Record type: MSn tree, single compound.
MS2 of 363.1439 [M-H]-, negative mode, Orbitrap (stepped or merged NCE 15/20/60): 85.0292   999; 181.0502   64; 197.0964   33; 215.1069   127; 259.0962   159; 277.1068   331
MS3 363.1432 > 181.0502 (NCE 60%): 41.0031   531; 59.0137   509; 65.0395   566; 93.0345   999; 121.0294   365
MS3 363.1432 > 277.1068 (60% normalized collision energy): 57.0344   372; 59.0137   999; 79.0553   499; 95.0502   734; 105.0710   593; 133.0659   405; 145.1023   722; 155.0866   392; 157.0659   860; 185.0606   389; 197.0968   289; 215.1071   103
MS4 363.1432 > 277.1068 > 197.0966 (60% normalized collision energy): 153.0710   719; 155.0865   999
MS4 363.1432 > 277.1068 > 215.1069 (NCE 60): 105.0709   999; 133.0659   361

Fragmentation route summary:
C19H23O7- -(C4H6O2)-> C15H17O5- -(CH4O4)-> C14H13O-
C19H23O7- -(C4H6O2)-> C15H17O5- -(CH2O3)-> C14H15O2-
formula: C19H24O7
class: Lipids and lipid-like molecules > Prenol lipids > Terpene lactones
smiles: C=C(C)C(=O)OC1CC(C)(O)C(=O)CC(O)C(C)=CC2OC(=O)C(=C)C21
